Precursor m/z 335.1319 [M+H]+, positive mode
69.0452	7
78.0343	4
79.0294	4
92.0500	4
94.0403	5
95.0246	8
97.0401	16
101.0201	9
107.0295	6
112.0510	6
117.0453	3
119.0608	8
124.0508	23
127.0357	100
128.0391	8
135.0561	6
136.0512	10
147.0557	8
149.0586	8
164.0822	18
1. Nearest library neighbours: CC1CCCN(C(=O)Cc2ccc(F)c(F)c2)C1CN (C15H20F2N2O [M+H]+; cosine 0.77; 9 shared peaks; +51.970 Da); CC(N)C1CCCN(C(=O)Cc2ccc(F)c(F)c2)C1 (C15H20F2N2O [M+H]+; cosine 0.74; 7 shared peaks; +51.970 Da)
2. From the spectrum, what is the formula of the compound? C16H16F2N4O2
3. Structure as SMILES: O=C(Cc1cccc(F)c1F)NC1CCN(c2ncc[nH]c2=O)C1
4. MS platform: Bruker timsTOF Pro 2
5. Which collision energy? 60 eV
6. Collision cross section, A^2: 172.4
